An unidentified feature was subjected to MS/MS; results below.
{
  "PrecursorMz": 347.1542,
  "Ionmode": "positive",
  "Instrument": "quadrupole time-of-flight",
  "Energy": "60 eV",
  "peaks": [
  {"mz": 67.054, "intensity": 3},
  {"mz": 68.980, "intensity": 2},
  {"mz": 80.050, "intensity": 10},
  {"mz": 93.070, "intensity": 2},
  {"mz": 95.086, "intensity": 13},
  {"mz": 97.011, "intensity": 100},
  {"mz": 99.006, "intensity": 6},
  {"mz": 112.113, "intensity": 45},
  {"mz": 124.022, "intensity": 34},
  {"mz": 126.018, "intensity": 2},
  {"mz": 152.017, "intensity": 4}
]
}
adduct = [M+H]+
formula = C17H22N4O2S
smiles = C1CCCCCC1(NC(C)=O)c1noc(-c2scnc2C2CC2)n1
name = N-{1-[5-(4-cyclopropyl-1,3-thiazol-5-yl)-1,2,4-oxadiazol-3-yl]cycloheptyl}acetamide
